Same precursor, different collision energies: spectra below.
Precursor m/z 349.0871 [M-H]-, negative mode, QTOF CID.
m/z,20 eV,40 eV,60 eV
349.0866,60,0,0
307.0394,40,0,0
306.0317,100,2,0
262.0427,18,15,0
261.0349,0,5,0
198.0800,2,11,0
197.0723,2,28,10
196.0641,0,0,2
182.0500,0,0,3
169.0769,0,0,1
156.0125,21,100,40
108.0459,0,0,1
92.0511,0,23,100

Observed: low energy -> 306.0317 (C13H10N2O5S-) base peak; high energy -> 92.0511 (C6H6N-) base peak.
Which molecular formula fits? C16H18N2O5S. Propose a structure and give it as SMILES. Cc1ccc(S(=O)(=O)Nc2cccc(C(=O)O)c2OC(C)C)cn1. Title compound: 3-(6-methylpyridine-3-sulfonamido)-2-(propan-2-yloxy)benzoic acid.
